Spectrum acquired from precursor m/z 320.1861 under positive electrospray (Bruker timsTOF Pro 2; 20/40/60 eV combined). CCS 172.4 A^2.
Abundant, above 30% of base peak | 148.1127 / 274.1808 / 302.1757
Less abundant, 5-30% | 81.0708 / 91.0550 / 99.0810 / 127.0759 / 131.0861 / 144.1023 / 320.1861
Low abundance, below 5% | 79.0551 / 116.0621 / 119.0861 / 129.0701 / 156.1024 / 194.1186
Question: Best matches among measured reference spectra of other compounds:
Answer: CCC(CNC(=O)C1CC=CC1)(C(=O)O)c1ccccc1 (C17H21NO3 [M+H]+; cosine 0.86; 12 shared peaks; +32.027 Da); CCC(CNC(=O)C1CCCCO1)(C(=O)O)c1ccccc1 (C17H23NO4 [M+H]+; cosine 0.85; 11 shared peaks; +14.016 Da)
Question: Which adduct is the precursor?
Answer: [M+H]+
Question: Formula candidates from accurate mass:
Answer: C18H25NO4 (+1.5 ppm), C16H27F2NOS (+2.1 ppm), C11H22F5N5 (-2.2 ppm), C13H26ClN5O2 (+4.1 ppm); 21 CHNOPSFCl formulas within 10 ppm
Question: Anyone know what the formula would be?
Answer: C18H25NO4
Question: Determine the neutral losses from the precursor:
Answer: H2O (water) to 302.1757, CH2O2 (formic acid (or H2O + CO)) to 274.1808
Question: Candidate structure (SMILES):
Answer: CCC(CNC(=O)C1CCOC(C)C1)(C(=O)O)c1ccccc1
